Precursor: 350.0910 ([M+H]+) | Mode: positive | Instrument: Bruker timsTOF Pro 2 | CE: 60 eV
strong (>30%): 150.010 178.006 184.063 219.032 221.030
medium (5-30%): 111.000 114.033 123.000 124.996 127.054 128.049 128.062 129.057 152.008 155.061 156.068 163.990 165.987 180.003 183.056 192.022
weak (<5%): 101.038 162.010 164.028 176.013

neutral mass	349.0829
formula	C16H16ClN3O4
precursor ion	C16H17ClN3O4+
groups	carboxylic acid, amide, benzene ring, morpholine, pyrazole, aryl chloride
smiles	Cn1cc(C(=O)N2CCOC(C(=O)O)C2)c(-c2ccccc2Cl)n1
name	4-[3-(2-chlorophenyl)-1-methyl-1H-pyrazole-4-carbonyl]morpholine-2-carboxylic acid
